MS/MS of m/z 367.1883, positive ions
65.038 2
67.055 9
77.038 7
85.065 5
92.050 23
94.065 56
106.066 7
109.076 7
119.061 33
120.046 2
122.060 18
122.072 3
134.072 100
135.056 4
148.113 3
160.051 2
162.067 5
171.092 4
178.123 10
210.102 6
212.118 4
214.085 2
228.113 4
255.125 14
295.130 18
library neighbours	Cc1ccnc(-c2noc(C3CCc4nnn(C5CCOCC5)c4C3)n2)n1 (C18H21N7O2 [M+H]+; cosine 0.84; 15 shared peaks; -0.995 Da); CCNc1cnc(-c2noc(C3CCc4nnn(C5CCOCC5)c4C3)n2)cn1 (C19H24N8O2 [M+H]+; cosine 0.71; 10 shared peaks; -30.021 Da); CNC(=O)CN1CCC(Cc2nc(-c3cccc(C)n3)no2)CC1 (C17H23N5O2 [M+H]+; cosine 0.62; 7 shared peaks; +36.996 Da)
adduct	[M+H]+
formula	C19H22N6O2
fragments	295.130 C15H15N6O+; 134.072 C7H8N3+; 119.061 C7H7N2+; 94.065 C6H8N+; 92.050 C6H6N+; 85.065 C5H9O+; 77.038 C6H5+; 67.055 C5H7+
rdbe	12
groups	pyridine
smiles	Cc1ccnc(-c2noc(C3CCc4nnn(C5CCOCC5)c4C3)n2)c1
name	6-[3-(4-methylpyridin-2-yl)-1,2,4-oxadiazol-5-yl]-1-(oxan-4-yl)-4,5,6,7-tetrahydro-1H-1,2,3-benzotriazole
instrument	Bruker timsTOF Pro 2
collision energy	40 eV
ccs	188.7
